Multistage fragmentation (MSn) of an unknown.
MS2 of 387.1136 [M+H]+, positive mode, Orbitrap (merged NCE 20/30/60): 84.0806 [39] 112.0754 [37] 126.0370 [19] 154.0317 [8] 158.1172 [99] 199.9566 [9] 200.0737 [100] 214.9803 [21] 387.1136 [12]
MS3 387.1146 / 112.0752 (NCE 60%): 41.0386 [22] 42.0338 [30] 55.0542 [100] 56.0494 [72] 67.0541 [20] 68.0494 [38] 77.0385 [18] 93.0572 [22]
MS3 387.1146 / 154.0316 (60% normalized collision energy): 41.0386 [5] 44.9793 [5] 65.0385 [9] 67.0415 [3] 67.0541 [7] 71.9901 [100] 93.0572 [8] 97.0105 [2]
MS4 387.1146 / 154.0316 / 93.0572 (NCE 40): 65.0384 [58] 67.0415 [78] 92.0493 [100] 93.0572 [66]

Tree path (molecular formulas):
C17H24ClN2O4S+, minus C11H14ClNO3S gives C6H10NO+
C17H24ClN2O4S+, minus C10H16ClNO3 gives C7H8NOS+, minus CHOS gives C6H7N+
1. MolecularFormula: C17H23ClN2O4S
2. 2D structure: CCOC(=O)C1CCN(C(=S)Nc2cc(OC)c(Cl)cc2OC)CC1
